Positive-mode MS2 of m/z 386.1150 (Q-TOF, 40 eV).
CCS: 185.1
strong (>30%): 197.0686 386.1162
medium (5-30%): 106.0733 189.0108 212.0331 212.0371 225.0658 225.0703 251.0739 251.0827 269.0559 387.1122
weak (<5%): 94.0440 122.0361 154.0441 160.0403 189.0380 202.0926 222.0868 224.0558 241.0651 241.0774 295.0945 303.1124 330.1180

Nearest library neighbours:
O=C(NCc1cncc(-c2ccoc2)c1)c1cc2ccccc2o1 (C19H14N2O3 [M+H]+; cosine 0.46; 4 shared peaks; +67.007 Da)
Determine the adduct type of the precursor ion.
[M+Na]+
Candidate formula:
C17H21N3O4S
Rings/DBs:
9
Can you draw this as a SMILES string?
CS(=O)(=O)N1CCCC(C(=O)NCc2cc(-c3ccccc3)no2)C1
